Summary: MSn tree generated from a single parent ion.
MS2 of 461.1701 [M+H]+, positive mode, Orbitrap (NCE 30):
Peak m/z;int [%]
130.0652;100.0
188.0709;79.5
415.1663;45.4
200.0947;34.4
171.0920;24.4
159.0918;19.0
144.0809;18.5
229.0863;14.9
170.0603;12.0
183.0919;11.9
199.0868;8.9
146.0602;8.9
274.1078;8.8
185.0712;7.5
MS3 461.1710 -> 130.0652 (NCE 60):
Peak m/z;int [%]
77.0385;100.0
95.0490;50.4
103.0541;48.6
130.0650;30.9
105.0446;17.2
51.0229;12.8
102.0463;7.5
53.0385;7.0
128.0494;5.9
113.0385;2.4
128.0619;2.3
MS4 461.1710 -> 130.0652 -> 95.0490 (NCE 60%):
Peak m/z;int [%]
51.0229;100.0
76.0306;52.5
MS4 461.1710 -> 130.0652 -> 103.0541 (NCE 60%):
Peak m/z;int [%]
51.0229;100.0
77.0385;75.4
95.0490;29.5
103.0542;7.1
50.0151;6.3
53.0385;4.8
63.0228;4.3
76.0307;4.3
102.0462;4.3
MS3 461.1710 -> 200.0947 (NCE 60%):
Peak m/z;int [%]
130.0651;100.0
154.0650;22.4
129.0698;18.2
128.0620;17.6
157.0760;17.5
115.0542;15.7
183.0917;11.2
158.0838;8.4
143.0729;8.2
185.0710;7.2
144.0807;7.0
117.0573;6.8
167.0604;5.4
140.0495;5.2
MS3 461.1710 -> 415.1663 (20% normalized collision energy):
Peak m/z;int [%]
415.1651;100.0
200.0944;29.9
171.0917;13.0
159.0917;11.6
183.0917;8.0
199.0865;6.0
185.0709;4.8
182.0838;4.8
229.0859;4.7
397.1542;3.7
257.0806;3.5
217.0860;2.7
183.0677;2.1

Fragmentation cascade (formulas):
C26H25N2O6+ -(C17H17NO6)-> C9H8N+ -(CHN)-> C8H7+
C26H25N2O6+ -(C14H13O5)-> C12H12N2O+
C26H25N2O6+ -(CH2O2)-> C25H23N2O4+
formula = C26H24N2O6
class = Organic acids and derivatives / Carboxylic acids and derivatives
smiles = Cc1c(OCC(=O)NC(Cc2c[nH]c3ccccc23)C(=O)O)ccc2c3c(c(=O)oc12)CCC3
name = EiM07-17170
